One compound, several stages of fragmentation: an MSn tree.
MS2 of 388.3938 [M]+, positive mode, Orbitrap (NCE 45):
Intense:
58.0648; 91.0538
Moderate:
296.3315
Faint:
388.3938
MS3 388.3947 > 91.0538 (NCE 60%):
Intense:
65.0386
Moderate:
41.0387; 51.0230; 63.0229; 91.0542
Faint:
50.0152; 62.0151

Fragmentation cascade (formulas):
C27H50N+ -(C20H43N)-> C7H7+
Q: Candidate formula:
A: C27H50N+
Q: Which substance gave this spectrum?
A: N-Benzyldimethylstearyl ammonium
Q: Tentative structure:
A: C(CCCCCCCCCCCC)CCCCC[N+](C)(C)Cc1ccccc1
